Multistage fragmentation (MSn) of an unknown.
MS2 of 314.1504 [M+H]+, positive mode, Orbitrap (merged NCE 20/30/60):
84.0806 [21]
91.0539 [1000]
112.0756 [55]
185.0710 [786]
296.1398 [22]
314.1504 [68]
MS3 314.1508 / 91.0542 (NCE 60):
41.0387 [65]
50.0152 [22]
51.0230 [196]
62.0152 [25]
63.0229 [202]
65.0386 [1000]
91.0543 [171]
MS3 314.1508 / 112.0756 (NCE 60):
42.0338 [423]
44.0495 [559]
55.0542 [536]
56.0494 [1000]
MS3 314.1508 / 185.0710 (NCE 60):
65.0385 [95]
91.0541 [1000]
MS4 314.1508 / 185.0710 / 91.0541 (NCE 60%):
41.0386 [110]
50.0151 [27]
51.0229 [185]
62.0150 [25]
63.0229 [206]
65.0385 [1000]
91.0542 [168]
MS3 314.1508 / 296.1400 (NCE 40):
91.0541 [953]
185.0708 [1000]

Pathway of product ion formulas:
C17H20N3O3+, minus C10H13N3O3 gives C7H7+
C17H20N3O3+, minus C11H10N2O2 gives C6H10NO+
C17H20N3O3+, minus C6H11NO2 gives C11H9N2O+, minus C4H2N2O gives C7H7+
C17H20N3O3+, minus H2O gives C17H18N3O2+
- What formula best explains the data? C17H19N3O3
- Molecular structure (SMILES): O=C(O)C1CCCN(C(=O)c2cnn(Cc3ccccc3)c2)C1
